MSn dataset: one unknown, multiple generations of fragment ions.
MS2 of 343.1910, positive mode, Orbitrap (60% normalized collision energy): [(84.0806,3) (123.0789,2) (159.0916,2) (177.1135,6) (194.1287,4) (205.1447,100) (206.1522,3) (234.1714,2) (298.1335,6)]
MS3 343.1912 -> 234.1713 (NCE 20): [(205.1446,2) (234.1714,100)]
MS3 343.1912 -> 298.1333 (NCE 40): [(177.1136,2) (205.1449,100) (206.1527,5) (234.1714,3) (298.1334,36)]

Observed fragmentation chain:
C14H27N6O2S+ -(C2H7NO2S)-> C12H20N5+
C14H27N6O2S+ -(C2H7N)-> C12H20N5O2S+
Ionization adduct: [M+H]+. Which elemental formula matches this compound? C14H26N6O2S. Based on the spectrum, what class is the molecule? Organic nitrogen compounds > Organonitrogen compounds > Amines. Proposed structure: Cc1cc(N2CCCCC2)nc(NCCNS(=O)(=O)N(C)C)n1.
